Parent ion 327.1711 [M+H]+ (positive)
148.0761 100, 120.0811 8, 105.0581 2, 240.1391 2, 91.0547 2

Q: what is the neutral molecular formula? C19H22N2O3. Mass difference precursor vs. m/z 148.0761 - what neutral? C10H13NO2. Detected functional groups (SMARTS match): amide, phenol, aniline nitrogen, benzene ring, morpholine. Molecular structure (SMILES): CN(C)c1ccc(C(=O)N2CCOC(c3cccc(O)c3)C2)cc1. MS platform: Bruker timsTOF Pro 2. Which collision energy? 40 eV. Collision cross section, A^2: 182.2.
